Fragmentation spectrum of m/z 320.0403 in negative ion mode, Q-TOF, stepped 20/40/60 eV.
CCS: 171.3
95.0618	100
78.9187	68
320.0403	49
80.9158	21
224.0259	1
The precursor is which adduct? [M-H]-. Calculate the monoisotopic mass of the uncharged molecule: 321.0477. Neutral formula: C14H16BrN3O. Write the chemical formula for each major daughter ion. 95.0618 C5H7N2-, 78.9187 Br-. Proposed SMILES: Cc1cc(C)n(CCNC(=O)c2cccc(Br)c2)n1.
